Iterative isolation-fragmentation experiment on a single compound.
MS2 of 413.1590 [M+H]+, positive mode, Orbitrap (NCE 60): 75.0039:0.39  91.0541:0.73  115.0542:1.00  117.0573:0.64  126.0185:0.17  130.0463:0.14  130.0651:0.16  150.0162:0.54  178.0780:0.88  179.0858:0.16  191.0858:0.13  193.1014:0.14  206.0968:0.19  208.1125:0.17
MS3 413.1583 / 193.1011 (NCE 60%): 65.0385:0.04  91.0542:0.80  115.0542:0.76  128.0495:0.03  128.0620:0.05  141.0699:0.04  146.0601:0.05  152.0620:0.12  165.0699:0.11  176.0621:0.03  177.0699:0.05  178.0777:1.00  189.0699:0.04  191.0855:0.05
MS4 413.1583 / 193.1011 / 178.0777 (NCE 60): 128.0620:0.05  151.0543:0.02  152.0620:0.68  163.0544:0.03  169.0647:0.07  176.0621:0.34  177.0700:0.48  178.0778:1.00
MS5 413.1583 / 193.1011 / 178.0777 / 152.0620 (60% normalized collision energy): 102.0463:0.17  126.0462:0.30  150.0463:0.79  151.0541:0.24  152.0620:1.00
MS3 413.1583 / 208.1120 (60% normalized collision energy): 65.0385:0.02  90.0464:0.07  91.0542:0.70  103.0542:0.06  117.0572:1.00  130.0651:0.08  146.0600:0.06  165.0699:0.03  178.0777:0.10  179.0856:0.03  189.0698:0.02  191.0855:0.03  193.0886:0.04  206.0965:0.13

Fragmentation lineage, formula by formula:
C22H20F3N4O+, minus C7H7F3N4O gives C15H13+, minus CH3 gives C14H10+, minus C2H2 gives C12H8+
C22H20F3N4O+, minus C7H6F3N3O gives C15H14N+
FORMULA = C22H19F3N4O
SMILES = O=C(c1nnn(C2CC2)c1C(F)(F)F)N1Cc2ccccc2C(c2ccccc2)C1
